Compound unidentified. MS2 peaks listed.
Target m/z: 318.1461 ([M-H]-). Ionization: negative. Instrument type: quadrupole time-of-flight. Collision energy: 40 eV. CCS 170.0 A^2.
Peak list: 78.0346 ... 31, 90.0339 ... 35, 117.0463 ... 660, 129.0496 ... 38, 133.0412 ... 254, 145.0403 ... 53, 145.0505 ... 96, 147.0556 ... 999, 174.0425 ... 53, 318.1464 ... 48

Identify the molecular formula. C16H21N3O4
What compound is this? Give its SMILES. CC1CN(CC(=O)N2CC(=O)Nc3ccccc32)CC(CO)O1
What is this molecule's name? 4-{2-[2-(hydroxymethyl)-6-methylmorpholin-4-yl]acetyl}-1,2,3,4-tetrahydroquinoxalin-2-one
